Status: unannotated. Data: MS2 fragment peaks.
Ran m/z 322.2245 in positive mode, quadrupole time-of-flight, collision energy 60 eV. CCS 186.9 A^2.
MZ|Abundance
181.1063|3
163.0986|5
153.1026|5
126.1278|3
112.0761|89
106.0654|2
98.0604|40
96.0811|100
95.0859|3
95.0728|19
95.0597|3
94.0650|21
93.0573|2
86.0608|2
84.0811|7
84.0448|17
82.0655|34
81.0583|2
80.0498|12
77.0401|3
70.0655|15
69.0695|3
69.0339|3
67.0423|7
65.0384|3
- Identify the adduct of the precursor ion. [M+H]+
- What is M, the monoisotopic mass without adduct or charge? 321.2165
- What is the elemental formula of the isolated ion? C16H28N5O2+
- Top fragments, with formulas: 112.0761 C6H10NO+, 98.0604 C5H8NO+, 96.0811 C6H10N+, 95.0728 C6H9N+, 94.0650 C6H8N+, 84.0448 C4H6NO+, 82.0655 C5H8N+, 70.0655 C4H8N+
- Write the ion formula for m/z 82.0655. C5H8N+
- Interpret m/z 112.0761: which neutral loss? C10H18N4O
- Signature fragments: 70.0655 = pyrrolinium (proline/pyrrolidine immonium)
- What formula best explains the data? C16H27N5O2
- how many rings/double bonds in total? 6
- List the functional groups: amide; alcohol; tertiary amine; pyrrolidine
- Compound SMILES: CC1CCC(NC(=O)CN2CCC(O)(Cn3ccnn3)C2)CC1
